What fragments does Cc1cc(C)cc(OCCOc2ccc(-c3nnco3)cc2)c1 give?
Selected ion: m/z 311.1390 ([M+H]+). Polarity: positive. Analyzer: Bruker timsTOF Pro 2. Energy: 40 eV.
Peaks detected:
91.0549: 14
105.0705: 48
121.0293: 100
121.1018: 20
147.0447: 16
149.0967: 33
162.0429: 12
163.0509: 24
